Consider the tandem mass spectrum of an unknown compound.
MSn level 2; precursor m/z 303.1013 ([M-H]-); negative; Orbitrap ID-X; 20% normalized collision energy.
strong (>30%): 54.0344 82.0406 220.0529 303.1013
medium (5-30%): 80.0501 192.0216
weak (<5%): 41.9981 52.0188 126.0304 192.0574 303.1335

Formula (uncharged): C15H17ClN4O. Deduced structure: Cn1nncc1C(=O)NC(c1ccc(Cl)cc1)C1CCC1.
